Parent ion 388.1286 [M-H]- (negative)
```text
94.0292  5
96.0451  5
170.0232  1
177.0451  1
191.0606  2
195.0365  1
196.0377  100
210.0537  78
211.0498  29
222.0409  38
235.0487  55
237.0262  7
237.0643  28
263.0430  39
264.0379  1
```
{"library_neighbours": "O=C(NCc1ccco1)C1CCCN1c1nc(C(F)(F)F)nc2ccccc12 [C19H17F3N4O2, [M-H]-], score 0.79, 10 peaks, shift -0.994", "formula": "C20H18F3N3O2", "precursor_ion": "C20H17F3N3O2-", "groups": "amide; benzene ring; pyridine; pyrrolidine; furan; trifluoromethyl", "smiles": "FC(F)(F)c1ccc2c(N3CCCC3C(=O)NCc3ccco3)ccnc2c1", "name": "N-[(furan-2-yl)methyl]-1-[7-(trifluoromethyl)quinolin-4-yl]pyrrolidine-2-carboxamide", "instrument": "Bruker timsTOF Pro 2", "collision_energy": "60 eV", "ccs": "197.1"}
